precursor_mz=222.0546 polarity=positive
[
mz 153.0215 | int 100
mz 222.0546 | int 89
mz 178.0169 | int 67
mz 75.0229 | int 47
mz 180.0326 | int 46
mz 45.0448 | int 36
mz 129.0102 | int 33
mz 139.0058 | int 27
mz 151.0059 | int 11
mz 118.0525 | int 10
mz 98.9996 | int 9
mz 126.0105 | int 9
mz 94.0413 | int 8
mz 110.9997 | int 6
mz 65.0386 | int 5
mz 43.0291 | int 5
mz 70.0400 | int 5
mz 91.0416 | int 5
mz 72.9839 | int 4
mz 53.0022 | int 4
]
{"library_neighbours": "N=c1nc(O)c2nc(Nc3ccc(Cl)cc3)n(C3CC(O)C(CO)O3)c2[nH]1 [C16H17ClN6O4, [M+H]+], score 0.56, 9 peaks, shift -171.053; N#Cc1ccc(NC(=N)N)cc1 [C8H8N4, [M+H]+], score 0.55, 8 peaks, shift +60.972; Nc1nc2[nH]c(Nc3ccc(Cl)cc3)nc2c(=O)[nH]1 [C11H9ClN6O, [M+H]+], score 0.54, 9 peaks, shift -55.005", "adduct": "[M+H]+", "formula": "C9H8ClN5", "fragments": "126.0105 C6H5ClN+, 110.9997 C6H4Cl+, 75.0229 C6H3+", "smiles": "Nc1ncnc(Nc2ccc(Cl)cc2)n1", "name": "Chlorazanil", "instrument": "Orbitrap ID-X, MSn scans merged into one pseudo-MS2", "collision_energy": "stepped or merged NCE 20/40/45/60"}
